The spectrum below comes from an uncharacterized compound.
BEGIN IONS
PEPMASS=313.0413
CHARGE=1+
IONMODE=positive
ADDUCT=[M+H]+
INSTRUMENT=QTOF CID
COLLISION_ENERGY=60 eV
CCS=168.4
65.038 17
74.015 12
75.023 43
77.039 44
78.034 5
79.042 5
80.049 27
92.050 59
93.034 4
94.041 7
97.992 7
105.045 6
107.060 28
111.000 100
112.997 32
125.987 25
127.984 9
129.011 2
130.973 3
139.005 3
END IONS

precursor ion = C13H14ClN2O3S+
fragments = 111.000 C6H4Cl+; 92.050 C6H6N+; 77.039 C6H5+
diagnostic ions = 77.039 = phenyl
formula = C13H13ClN2O3S
rdbe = 8
smiles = c1cc(Cl)cc(S(=O)(=O)NCc2ccccn2)c1OC
